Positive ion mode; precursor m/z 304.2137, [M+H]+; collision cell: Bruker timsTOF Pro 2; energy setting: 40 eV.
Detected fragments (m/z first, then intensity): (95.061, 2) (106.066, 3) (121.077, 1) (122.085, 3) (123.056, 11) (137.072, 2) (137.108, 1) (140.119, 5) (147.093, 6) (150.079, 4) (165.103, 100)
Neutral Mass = 303.2059
Candidate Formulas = C16H25N5O (+1.7 ppm), C15H30ClN3O (-4.3 ppm), C15H29NO5 (+6.1 ppm); 8 CHNOPSFCl formulas within 10 ppm
Formula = C16H25N5O
Rdbe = 7
Groups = amide, pyrazole
Smiles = CCCc1cc(NC(=O)c2cn(C)nc2C(C)(C)C)n(C)n1
